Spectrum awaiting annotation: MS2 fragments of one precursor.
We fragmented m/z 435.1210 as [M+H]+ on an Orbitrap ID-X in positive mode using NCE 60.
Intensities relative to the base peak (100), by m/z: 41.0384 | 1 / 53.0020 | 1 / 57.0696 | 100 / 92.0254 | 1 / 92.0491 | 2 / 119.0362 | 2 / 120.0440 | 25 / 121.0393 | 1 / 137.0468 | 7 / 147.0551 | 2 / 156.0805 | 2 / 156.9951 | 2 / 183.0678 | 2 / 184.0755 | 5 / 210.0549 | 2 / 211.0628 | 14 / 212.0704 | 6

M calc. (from [M+H]+): 435.1210 - 1.0073 = 434.1137 Da
Taking C20H22N2O7S from the 139 candidates at 5 ppm (-2.4 ppm error, RDBE 11).
MS2 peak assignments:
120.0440 C7H6NO+, loss of C13H17NO6S
57.0696 C4H9+, loss of C16H14N2O7S; butyl cation
Assign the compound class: Benzene and substituted derivatives / Benzoic acids and derivatives
Identified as Sivelestat (C20H22N2O7S); SMILES: CC(C)(C)C(=O)Oc1ccc(S(=O)(=O)Nc2ccccc2C(=O)NCC(=O)O)cc1
